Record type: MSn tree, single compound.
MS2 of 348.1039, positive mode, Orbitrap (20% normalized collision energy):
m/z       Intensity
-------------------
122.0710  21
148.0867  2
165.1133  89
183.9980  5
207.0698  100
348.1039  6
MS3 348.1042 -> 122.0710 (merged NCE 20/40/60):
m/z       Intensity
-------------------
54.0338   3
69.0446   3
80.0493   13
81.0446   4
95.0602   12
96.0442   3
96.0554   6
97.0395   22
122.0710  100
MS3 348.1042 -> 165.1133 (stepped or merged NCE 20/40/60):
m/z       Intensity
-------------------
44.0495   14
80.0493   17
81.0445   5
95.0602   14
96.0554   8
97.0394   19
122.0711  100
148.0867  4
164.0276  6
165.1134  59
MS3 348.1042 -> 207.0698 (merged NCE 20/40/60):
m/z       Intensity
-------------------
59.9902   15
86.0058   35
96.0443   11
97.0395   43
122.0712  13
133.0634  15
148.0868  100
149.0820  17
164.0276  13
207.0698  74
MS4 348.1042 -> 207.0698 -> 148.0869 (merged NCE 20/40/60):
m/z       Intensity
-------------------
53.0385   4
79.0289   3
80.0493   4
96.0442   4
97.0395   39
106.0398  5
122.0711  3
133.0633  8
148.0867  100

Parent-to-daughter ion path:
C16H19ClN5S+ -(C10H11ClN2S)-> C6H8N3+
C16H19ClN5S+ -(C8H6ClNS)-> C8H13N4+
C16H19ClN5S+ -(C7H8ClN)-> C9H11N4S+ -(CHNS)-> C8H10N3+
adduct	[M+H]+
formula	C16H18ClN5S
smiles	Cc1cc(Cl)ccc1NC(=S)N1CCN(c2ncccn2)CC1
name	N-(4-chloro-2-methylphenyl)-4-(2-pyrimidinyl)-1-piperazinecarbothioamide
